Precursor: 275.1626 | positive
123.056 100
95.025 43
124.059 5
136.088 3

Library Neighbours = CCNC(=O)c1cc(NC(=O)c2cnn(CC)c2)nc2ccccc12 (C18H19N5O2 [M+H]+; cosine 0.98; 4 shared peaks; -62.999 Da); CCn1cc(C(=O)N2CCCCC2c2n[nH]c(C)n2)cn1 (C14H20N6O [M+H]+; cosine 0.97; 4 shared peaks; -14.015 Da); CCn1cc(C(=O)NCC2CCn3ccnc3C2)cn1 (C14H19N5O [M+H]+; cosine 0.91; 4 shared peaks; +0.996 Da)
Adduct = [M+H]+
Neutral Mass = 274.1542
Candidate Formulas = C10H19FN6O2 (-0.1 ppm), C13H18N6O (+4.1 ppm), C13H26N2S2 (+5.8 ppm), C8H18F4N6 (+8.8 ppm), C14H23FO4 (-9.9 ppm); 15 CHNOPSFCl formulas within 10 ppm
Formula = C13H18N6O
Fragments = 123.056 C6H7N2O+; 95.025 C4H3N2O+
Smiles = CCn1ccc(C(=O)N2CCCCC2c2nnc[nH]2)n1
Instrument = Bruker timsTOF Pro 2
Collision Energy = 40 eV
